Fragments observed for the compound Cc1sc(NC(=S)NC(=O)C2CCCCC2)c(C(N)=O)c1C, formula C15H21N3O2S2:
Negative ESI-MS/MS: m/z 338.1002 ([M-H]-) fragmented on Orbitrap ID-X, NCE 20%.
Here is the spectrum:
# +++ (30-100%)
169.0442, 194.0395, 211.0007, 338.1012
# ++ (5-30%)
57.9754, 126.0383, 135.0564, 279.1180, 304.1133
# + (0-5%)
126.0924
